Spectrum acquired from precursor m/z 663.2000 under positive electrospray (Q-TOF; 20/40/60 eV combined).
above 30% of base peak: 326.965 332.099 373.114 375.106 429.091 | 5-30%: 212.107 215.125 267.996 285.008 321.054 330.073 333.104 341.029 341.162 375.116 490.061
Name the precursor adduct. [2M+H]+. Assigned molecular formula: C19H13N3O3. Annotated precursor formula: C38H27N6O6+. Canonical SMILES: c1cc(-c2ncc[nH]2)ccc1NC(=O)c1cc2ccccc2oc1=O. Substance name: N-[4-(1H-imidazol-2-yl)phenyl]-2-oxo-2H-chromene-3-carboxamide.
